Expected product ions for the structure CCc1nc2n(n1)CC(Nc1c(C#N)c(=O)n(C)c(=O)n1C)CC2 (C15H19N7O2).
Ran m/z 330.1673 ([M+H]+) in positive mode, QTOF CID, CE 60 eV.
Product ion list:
78.035 3
79.030 4
82.030 3
95.061 5
107.025 13
111.080 6
122.072 4
124.088 7
133.065 2
134.072 4
135.080 7
136.088 4
148.088 10
150.103 100
162.067 5
165.114 2
193.109 3
